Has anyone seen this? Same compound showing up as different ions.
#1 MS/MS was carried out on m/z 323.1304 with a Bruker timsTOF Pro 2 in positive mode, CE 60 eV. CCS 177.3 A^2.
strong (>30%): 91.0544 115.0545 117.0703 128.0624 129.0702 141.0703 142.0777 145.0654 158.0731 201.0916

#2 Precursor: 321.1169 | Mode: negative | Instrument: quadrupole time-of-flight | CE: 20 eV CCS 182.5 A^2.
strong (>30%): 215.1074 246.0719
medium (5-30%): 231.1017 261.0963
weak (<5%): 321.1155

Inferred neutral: 322.1231 from 323.1304 as [M+H]+, 322.1242 from 321.1169 as [M-H]-
Question: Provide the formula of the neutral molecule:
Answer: C17H22O4S
Question: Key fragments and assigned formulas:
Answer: from the [M+H]+ precursor, 201.0916 C13H13O2+, 145.0654 C10H9O+, 141.0703 C11H9+, 129.0702 C10H9+, 115.0545 C9H7+
Question: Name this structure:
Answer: 4-{[(2,3-dihydroxypropyl)sulfanyl]methyl}-7-methyl-6-(propan-2-yl)-2H-chromen-2-one
Question: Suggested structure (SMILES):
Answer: o1c(=O)cc(CSCC(O)CO)c2cc(C(C)C)c(C)cc12
